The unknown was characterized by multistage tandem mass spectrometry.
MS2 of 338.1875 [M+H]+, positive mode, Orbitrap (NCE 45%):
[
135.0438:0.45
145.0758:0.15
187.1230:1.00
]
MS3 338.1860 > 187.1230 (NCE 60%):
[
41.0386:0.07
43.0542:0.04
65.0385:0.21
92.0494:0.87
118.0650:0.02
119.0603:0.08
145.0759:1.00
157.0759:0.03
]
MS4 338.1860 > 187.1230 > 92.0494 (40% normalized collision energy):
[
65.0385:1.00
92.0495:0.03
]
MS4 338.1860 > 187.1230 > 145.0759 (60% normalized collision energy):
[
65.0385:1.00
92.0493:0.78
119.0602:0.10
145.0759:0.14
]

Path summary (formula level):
C20H24N3O2+ -(C8H9NO2)-> C12H15N2+ -(C6H9N)-> C6H6N+
C20H24N3O2+ -(C8H9NO2)-> C12H15N2+ -(C3H6)-> C9H9N2+
{"formula": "C20H23N3O2", "smiles": "CCCn1c(CCNC(=O)c2ccccc2OC)nc2ccccc21"}
